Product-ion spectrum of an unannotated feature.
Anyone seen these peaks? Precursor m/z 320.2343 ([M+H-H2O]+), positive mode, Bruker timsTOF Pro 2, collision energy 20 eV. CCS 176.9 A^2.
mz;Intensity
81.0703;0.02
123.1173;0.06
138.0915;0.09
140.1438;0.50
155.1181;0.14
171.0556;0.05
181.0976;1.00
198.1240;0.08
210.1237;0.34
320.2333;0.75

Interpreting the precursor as [M+H-H2O]+ gives M = 320.2343 + 17.0033, i.e. 337.2376 Da.
My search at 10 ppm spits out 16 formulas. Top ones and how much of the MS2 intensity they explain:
C11H31N9OS +1.1 ppm, 73%
C18H31N3O3 +3.1 ppm, 98%
C13H32ClN7O +5.6 ppm, 44%
C12H32N7O2P +6.2 ppm, 51%
C18H31N3O3 (+3.1 ppm, RDBE 5) gives the best fit to the product ions.
Fragment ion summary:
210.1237 C10H16N3O2+, loss of C8H14
198.1240 C9H16N3O2+, loss of C9H14
181.0976 C9H13N2O2+, loss of C9H17N
155.1181 C8H15N2O+, loss of C10H15NO
140.1438 C9H18N+, loss of C9H12N2O2
138.0915 C8H12NO+, loss of C10H18N2O
123.1173 C9H15+, loss of C9H15N3O2
Everything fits Cc1noc(C)c1C(C)CNC(=O)NCC(C)(O)C1CCCCC1, a C18H31N3O3 molecule.
